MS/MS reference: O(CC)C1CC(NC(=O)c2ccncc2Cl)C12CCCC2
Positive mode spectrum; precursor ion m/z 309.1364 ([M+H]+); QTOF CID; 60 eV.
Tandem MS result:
intense (above 30% of base peak)	114.011, 119.061, 128.027
moderate (5-30%)	78.035, 79.055, 92.051, 113.004, 155.038
faint (below 5%)	77.040, 79.042, 111.996, 127.019, 145.077, 157.017
Collision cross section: 180.9
